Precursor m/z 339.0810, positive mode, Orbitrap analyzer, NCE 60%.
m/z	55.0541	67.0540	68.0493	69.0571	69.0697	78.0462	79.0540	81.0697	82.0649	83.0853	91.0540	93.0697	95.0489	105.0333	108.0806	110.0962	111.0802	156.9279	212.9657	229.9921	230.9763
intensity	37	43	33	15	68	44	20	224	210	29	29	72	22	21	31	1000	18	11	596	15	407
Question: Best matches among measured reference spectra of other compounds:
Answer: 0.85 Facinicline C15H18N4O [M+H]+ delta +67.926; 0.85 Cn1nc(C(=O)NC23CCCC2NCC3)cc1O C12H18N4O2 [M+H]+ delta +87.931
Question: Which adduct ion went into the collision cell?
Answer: [M+H]+
Question: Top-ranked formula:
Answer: C14H19BrN4O
Question: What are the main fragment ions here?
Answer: 212.9657 C7H6BrN2O+; 110.0962 C7H12N+; 81.0697 C6H9+
Question: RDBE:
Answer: 7
Question: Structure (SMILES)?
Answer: O=C(NC12CCCC1NCC2)c1nn2c(c1Br)CCC2
